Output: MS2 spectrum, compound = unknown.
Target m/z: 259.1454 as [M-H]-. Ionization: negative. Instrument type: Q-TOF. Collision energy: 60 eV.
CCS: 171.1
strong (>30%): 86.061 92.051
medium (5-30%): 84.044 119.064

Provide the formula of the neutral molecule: C15H20N2O2
Structure, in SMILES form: CC(C)C(=O)NCc1cccc(NC(=O)C2CC2)c1
